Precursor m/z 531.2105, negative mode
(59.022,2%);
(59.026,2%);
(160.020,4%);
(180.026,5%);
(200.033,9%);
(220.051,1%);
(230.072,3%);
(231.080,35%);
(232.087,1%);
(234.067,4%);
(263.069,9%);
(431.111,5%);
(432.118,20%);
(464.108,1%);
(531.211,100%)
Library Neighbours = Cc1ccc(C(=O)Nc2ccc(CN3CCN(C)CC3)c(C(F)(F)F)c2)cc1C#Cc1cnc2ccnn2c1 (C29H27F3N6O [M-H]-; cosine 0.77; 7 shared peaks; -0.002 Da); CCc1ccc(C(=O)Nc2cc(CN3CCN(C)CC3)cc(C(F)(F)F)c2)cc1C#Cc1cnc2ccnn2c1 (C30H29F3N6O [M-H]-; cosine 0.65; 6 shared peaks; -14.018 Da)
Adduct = [M-H]-
Neutral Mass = 532.2198
Candidate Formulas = C17H33F5N4O9 (+1.9 ppm), C19H39ClFN6O4PS (+2.6 ppm), C29H27F3N6O (-3.9 ppm), C21H32Cl2F2N10 (+4.0 ppm); 207 CHNOPSFCl formulas within 5 ppm
Formula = C29H27F3N6O
Precursor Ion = C29H26F3N6O-
Fragments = 263.069 C15H10F3O-; 200.033 C9H5F3NO-; 180.026 C9H4F2NO-
Class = Anilides
Smiles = c1cc(C(=O)Nc2ccc(CN3CCN(C)CC3)c(C(F)(F)F)c2)cc(C#Cc2cnc3cccnn23)c1C
Name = Ponatinib
Instrument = Orbitrap ID-X
Collision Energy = merged NCE 20/45/60
